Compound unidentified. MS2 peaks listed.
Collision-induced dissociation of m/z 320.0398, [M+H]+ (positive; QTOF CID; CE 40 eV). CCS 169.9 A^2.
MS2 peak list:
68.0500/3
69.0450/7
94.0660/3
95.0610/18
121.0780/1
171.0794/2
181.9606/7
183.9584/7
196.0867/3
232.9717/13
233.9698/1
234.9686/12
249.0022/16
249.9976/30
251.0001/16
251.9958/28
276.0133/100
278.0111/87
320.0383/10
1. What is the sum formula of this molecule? C14H14BrN3O
2. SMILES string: OC1CC(Nc2ccnc(-c3ccc(Br)cc3)n2)C1
